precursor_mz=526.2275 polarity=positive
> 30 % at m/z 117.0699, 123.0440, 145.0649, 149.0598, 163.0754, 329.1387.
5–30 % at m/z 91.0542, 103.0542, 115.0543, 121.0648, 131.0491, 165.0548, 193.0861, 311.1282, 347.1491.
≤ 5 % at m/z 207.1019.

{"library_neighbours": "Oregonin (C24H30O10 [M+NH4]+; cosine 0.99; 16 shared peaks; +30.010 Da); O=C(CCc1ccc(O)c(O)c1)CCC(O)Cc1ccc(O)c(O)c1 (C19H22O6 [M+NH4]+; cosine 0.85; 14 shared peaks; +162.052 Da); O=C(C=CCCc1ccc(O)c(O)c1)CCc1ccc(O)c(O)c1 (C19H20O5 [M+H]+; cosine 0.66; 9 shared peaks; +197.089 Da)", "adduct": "[M+NH4]+", "candidate_formulas": "C23H28N10S2 (-0.6 ppm), C25H32O11 (-1.5 ppm), C24H31Cl2FN6O (+3.2 ppm), C18H29F5N4O7 (-3.9 ppm); 183 CHNOPSFCl formulas within 5 ppm", "formula": "C25H32O11", "precursor_ion": "C25H36NO11+", "fragments": "329.1387 C19H21O5+, 163.0754 C10H11O2+, 149.0598 C9H9O2+, 145.0649 C10H9O+, 123.0440 C7H7O2+", "groups": "ketone; phenol; alcohol; glycoside; benzene ring", "name": "Hirsutanonol5-O-glucoside", "smiles": "O=C(CCc1ccc(O)c(O)c1)CC(CCc1ccc(O)c(O)c1)OC1OC(CO)C(O)C(O)C1O", "main_genus": "Alnus", "instrument": "Orbitrap ID-X, MSn scans merged into one pseudo-MS2", "collision_energy": "stepped or merged NCE 15/20/40/60"}
